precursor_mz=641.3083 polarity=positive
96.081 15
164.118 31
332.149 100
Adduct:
[2M+Na]+
Formula:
C17H19N5O
Exercise: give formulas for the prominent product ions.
332.149 C17H19N5NaO+; 164.118 C9H14N3+; 96.081 C6H10N+
2D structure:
c1ccc(-c2nnc(CN3CCCC3Cn3cccn3)o2)cc1
Instrument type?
Bruker timsTOF Pro 2
Energy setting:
60 eV
CCS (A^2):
248.6
